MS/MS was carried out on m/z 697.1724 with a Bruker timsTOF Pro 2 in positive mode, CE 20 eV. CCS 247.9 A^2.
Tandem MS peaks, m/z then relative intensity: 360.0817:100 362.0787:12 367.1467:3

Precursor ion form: [2M+Na]+
Q: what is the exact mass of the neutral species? 337.0919
Best-fit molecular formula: C15H19N3O2S2
